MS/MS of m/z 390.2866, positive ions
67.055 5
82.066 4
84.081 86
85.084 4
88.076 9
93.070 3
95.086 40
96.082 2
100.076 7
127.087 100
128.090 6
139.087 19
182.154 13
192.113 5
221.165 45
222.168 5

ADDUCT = [M+H]+
FORMULA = C21H35N5O2
FRAGMENTS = 221.165 C13H21N2O+; 139.087 C7H11N2O+; 127.087 C6H11N2O+; 95.086 C7H11+; 84.081 C5H10N+
SMILES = Cc1nccn1CC1CCCN1C(=O)NCC1(N2CCOCC2)CCCCC1
NAME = 2-[(2-methyl-1H-imidazol-1-yl)methyl]-N-{[1-(morpholin-4-yl)cyclohexyl]methyl}pyrrolidine-1-carboxamide
INSTRUMENT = Bruker timsTOF Pro 2
COLLISION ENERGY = 60 eV
CCS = 188.6
